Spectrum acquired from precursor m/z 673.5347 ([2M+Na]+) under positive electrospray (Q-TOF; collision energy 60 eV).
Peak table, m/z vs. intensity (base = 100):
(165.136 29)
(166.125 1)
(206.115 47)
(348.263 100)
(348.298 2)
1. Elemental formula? C18H35N3O2
2. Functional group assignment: tertiary amine; urea; piperidine
3. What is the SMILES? CC1CCCCC1OCCNC(=O)N(C)CC1CCN(C)CC1
4. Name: 1-methyl-3-{2-[(2-methylcyclohexyl)oxy]ethyl}-1-[(1-methylpiperidin-4-yl)methyl]urea
